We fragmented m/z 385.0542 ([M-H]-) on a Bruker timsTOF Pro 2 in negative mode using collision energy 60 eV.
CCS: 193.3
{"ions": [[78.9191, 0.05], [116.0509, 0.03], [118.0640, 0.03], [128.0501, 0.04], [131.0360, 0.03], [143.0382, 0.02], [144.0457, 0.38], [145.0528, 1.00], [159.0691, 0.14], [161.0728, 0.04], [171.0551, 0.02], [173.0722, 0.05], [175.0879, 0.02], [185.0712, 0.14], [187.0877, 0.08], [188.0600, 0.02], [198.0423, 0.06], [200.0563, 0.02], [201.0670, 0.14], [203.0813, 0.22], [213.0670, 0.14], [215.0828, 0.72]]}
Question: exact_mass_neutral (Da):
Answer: 386.0630
Question: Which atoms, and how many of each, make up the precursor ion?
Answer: C19H18BrN2O2-
Question: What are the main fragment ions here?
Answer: 215.0828 C12H11N2O2-; 203.0813 C11H11N2O2-; 201.0670 C11H9N2O2-; 145.0528 C9H7NO-; 144.0457 C9H6NO-
Question: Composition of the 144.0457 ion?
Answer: C9H6NO-
Question: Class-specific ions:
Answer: 78.9191 = bromide
Question: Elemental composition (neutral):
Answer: C19H19BrN2O2
Question: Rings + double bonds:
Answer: 11
Question: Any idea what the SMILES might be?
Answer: CN(CCc1ccc(Br)cc1)C(=O)c1ccc2c(c1)CCC(=O)N2
